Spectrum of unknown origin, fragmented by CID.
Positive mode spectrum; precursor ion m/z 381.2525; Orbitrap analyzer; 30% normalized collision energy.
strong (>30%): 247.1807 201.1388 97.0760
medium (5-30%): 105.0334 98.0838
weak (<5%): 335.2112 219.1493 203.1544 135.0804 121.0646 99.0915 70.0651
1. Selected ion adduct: [M+H]+
2. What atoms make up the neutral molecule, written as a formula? C24H32N2O2
3. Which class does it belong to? Carbonyl compounds
4. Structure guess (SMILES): CCOC(CN1CCN(CC(C)C(=O)c2ccccc2)CC1)c1ccccc1
5. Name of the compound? Eprazinone
